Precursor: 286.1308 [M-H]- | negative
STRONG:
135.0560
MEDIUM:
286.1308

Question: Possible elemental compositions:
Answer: C14H17N5O2 (-0.5 ppm), C9H17F4N5O (+4.0 ppm), C13H21NO6 (+4.1 ppm), C11H23F2NO3S (+4.9 ppm); 11 CHNOPSFCl formulas within 5 ppm
Question: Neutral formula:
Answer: C14H17N5O2
Question: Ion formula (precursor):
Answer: C14H16N5O2-
Question: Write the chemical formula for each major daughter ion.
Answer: 135.0560 C7H7N2O-
Question: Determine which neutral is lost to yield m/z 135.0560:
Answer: C7H9N3O
Question: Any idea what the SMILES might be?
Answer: Cc1cc(CNC(=O)Nc2ccc(C(N)=O)cc2)n(C)n1
Question: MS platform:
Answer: Orbitrap ID-X
Question: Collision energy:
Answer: NCE 15
